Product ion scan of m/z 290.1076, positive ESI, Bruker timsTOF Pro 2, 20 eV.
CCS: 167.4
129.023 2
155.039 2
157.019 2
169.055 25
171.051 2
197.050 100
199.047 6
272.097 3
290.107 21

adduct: [M+H]+
formula: C13H15N5OS
fragments: 197.050 C7H9N4OS+, 169.055 C6H9N4S+
smiles: C=CCn1c(N)nnc1SCC(=O)Nc1ccccc1
